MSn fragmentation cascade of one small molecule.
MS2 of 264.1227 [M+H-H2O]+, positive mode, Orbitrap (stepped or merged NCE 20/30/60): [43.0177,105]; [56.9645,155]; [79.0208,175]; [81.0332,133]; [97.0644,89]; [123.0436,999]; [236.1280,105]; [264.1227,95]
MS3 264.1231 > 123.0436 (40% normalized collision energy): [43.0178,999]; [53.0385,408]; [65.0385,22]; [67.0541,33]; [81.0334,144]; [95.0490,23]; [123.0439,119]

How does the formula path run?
C14H18NO4+ -(C7H11NO2)-> C7H7O2+
- Which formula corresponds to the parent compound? C14H19NO5
- Deduced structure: Cc1cc(C(=O)NCC2(C(=O)O)CCOCC2)c(C)o1
